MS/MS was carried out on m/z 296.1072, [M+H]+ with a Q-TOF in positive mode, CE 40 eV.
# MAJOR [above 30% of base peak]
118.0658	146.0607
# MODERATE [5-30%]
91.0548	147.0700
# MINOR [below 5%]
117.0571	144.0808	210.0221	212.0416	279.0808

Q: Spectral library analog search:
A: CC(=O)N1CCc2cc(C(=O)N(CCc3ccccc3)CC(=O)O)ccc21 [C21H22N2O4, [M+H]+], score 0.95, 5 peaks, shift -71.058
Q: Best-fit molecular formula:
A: C13H17N3O3S
Q: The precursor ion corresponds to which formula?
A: C13H18N3O3S+
Q: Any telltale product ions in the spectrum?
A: 91.0548 = benzyl/tropylium
Q: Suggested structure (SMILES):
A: NC1CCN(S(=O)(=O)c2ccc3c(c2)C(=O)NCC3)C1
